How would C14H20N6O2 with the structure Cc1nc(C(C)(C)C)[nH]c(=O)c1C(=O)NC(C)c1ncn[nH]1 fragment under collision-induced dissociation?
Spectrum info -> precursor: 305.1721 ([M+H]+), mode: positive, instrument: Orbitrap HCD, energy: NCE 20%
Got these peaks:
(96.056, 280), (113.082, 72), (192.113, 66), (193.098, 62), (210.124, 52), (211.108, 1000),
(305.172, 408)
